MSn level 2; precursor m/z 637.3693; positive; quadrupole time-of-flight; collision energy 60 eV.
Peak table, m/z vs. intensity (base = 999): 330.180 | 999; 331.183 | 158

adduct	[2M+Na]+
formula	C16H25N3O3
precursor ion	C32H50N6NaO6+
fragments	330.180 C16H25N3NaO3+
